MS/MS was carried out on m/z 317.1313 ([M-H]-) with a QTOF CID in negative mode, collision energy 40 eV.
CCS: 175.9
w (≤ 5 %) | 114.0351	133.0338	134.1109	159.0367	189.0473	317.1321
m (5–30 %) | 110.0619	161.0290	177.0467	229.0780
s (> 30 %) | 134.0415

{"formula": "C17H19FN2O3", "smiles": "CCOC(=O)CC1CCCN1C(=O)c1c[nH]c2cc(F)ccc12", "name": "ethyl 2-[1-(6-fluoro-1H-indole-3-carbonyl)pyrrolidin-2-yl]acetate"}
